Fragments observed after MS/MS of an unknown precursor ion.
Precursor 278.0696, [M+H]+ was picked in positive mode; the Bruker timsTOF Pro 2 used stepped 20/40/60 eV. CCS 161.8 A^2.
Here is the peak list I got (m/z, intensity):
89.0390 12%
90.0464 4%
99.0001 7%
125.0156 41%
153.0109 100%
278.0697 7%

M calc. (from [M+H]+): 278.0696 - 1.0073 = 277.0623 Da
Mass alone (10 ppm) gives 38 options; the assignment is C13H12ClN3O2, error +1.9 ppm, RDBE 9.
Explaining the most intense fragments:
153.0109 C8H6ClO+, loss of C5H7N3O
125.0156 C7H6Cl+, loss of C6H7N3O2; chlorobenzyl
90.0464 C7H6+, loss of C6H7ClN3O2
89.0390 C7H5+, loss of C6H8ClN3O2
Substructure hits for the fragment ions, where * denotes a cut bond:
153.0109 *C(=O)c1cccc(C)c1Cl
125.0156 *c1cccc(C)c1Cl
90.0464 *c1cccc(C)c1*
89.0390 *c1cccc(C)c1*
Taken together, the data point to Cc1cc(NC(=O)c2cccc(C)c2Cl)nc(=O)[nH]1 (C13H12ClN3O2).
